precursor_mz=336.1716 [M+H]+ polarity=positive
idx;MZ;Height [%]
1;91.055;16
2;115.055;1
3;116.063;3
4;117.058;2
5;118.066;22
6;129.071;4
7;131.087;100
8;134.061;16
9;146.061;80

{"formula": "C20H21N3O2", "fragments": "146.061 C9H8NO+, 134.061 C8H8NO+, 131.087 C10H11+, 129.071 C10H9+, 118.066 C8H8N+, 91.055 C7H7+", "diagnostic_ions": "91.055 = benzyl/tropylium", "smiles": "O=C1Cc2cc(CNC(=O)NC3CCCc4ccccc43)ccc2N1", "instrument": "Bruker timsTOF Pro 2", "collision_energy": "40 eV", "ccs": "182.9"}
